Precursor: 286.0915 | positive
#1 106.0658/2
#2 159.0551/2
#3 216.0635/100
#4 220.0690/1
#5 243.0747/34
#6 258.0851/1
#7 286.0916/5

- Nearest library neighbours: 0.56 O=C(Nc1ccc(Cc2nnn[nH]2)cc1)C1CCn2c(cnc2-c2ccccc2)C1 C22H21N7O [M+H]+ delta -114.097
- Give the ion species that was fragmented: [M+H]+
- State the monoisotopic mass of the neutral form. 285.0837
- Which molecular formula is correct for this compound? C11H10F3N5O
- Top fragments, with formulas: 216.0635 C10H9F3NO+
- Structure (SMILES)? C(F)(F)(F)CC(=O)Nc1cccc(Cc2nn[nH]n2)c1
- What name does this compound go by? 3,3,3-trifluoro-N-{3-[(2H-1,2,3,4-tetrazol-5-yl)methyl]phenyl}propanamide
- Which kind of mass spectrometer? Bruker timsTOF Pro 2
- CE: 20 eV
- CCS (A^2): 160.3
